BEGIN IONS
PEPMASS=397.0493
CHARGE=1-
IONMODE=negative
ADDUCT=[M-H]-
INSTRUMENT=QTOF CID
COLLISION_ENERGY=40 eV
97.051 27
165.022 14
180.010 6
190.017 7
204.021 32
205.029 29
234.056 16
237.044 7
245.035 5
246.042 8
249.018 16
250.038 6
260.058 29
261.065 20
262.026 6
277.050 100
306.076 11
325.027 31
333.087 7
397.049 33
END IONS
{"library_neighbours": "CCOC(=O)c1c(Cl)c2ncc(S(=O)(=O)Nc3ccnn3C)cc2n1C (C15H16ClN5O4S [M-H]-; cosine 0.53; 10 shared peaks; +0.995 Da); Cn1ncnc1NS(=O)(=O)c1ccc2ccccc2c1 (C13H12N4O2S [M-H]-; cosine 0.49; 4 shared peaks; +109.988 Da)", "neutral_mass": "398.0564", "candidate_formulas": "C14H15ClN6O4S (+0.4 ppm), C10H23ClN2O8S2 (-4.7 ppm), C13H16ClFN2O9 (+9.4 ppm); 246 CHNOPSFCl formulas within 10 ppm", "formula": "C14H15ClN6O4S", "precursor_ion": "C14H14ClN6O4S-", "smiles": "CCOC(=O)c1c(Cl)c2ncc(S(=O)(=O)Nc3ncnn3C)cc2n1C"}
